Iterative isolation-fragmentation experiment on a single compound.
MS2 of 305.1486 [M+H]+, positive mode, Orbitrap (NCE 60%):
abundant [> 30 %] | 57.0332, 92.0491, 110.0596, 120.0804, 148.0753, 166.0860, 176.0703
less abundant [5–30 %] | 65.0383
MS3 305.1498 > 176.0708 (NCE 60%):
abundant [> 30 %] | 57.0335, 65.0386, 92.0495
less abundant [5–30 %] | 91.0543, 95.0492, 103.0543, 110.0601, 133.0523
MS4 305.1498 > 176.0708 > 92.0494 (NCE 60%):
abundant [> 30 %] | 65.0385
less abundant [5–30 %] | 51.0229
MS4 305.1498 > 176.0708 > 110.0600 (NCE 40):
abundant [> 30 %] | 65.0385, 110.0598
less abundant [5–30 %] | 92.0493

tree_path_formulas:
C16H21N2O4+ -(C6H11NO2)-> C10H10NO2+ -(C4H4O2)-> C6H6N+
C16H21N2O4+ -(C6H11NO2)-> C10H10NO2+ -(C4H2O)-> C6H8NO+
Q: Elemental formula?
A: C16H20N2O4
Q: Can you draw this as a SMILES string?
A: CCC(=O)Nc1cccc(C(=O)N2CCCC(C(=O)O)C2)c1
Q: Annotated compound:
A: 1-[3-(propionylamino)benzoyl]piperidine-3-carboxylic acid
